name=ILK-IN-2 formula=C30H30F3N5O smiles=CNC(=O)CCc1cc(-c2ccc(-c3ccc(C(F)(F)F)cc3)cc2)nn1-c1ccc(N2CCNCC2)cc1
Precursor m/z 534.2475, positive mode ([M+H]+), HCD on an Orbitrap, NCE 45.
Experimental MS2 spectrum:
(213.1022 m/z, 52) (C13H13N2O+)
(256.1450 m/z, 64)
(257.1404 m/z, 100) (C14H17N4O+)
(503.2066 m/z, 86) (C29H26F3N4O+)
